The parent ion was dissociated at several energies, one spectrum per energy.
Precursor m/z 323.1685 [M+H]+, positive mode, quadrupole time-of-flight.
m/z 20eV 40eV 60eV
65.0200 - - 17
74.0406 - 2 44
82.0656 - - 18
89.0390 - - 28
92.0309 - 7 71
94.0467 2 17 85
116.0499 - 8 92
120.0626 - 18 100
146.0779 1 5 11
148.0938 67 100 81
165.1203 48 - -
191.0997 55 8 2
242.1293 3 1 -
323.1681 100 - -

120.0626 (C5H8F2N+) becomes the base peak at high energy, while 323.1681 (C16H21F2N4O+) holds that role at low energy.
- What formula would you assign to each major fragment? 191.0997 C8H13F2N2O+; 165.1203 C7H15F2N2+; 148.0938 C7H12F2N+; 146.0779 C7H10F2N+; 120.0626 C5H8F2N+; 116.0499 C8H6N+; 94.0467 C3H6F2N+; 92.0309 C3H4F2N+
- What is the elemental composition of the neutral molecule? C16H20F2N4O
- Proposed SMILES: N#Cc1cccc(CNC(=O)NC2CCN(CC(F)F)CC2)c1
